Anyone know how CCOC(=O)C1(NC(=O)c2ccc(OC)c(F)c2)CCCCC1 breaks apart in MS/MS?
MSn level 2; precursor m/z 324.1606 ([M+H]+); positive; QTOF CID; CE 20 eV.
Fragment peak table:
> 30 %: [153.0352 [C8H6FO2+], 250.1241 [C14H17FNO2+]]
5–30 %: [278.1199 [C15H17FNO3+]]
≤ 5 %: [324.1611 [C17H23FNO4+]]
